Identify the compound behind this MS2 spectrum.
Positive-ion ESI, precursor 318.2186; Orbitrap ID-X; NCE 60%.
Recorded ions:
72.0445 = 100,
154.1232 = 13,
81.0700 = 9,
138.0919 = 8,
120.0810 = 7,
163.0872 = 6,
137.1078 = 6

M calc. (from [M+H]+): 318.2186 - 1.0073 = 317.2113 Da
Candidates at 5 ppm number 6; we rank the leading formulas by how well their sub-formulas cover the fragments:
C18H27N3O2 +3.1 ppm, 100%
C15H28FN3O3 -0.5 ppm, 91%
C16H32NO3P -2.1 ppm, 87%
C17H32ClNO2 -2.6 ppm, 82%
C11H27N9S +1.0 ppm, 15%
C18H27N3O2 was retained as the molecular formula: +3.1 ppm, RDBE 7, best fragment agreement.
Fragment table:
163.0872 C9H11N2O+, loss of C9H17NO
154.1232 C9H16NO+, loss of C9H12N2O
138.0919 C8H12NO+, loss of C10H16N2O
137.1078 C8H13N2+, loss of C10H15NO2
120.0810 C8H10N+, loss of C10H18N2O2
81.0700 C6H9+, loss of C12H19N3O2
72.0445 C3H6NO+, loss of C15H22N2O
Each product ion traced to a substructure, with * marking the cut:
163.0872 *C(=O)Nc1cncc(C(C)C)c1
154.1232 *C1CCC(C(=O)N(C)C)CC1
137.1078 *Nc1cncc(C(C)C)c1
120.0810 *c1cncc(C(C)C)c1
Structure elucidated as CC(C)c1cncc(NC(=O)C2CCC(C(=O)N(C)C)CC2)c1; its formula is C18H27N3O2.
Can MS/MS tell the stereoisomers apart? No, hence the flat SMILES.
